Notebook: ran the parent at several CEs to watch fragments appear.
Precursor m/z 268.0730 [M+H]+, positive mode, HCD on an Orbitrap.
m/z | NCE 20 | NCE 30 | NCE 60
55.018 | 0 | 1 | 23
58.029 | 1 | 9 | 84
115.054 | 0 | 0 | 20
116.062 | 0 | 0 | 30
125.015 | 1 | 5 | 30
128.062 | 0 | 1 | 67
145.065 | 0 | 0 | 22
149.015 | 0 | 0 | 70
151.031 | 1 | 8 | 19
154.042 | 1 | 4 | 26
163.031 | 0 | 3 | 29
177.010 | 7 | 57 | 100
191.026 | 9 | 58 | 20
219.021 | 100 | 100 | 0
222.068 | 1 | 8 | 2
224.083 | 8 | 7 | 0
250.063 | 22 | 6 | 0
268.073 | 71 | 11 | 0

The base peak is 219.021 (C12H8ClO2+) when the collision energy is low and 177.010 (C10H6ClO+) when it is high.
Annotate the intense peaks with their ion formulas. 250.063 C13H13ClNO2+; 219.021 C12H8ClO2+; 191.026 C11H8ClO+; 177.010 C10H6ClO+; 163.031 C10H8Cl+; 154.042 C8H9ClN+; 151.031 C9H8Cl+; 149.015 C9H6Cl+
Proposed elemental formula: C13H14ClNO3
Report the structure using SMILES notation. CN1C(=O)CCC(C(=O)O)C1c1cccc(Cl)c1
